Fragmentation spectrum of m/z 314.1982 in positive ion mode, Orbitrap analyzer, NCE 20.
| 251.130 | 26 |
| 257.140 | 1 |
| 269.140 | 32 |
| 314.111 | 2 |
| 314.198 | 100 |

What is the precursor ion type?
[M+H]+
So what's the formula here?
C17H23N5O
Which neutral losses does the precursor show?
C2H7N (dimethylamine or ethylamine) to 269.140
Key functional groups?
alcohol; secondary amine; benzene ring; pyridine; imidazole
Identify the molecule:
Gardiquimod
Write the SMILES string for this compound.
CCNCc1nc2c(N)nc3ccccc3c2n1CC(C)(C)O
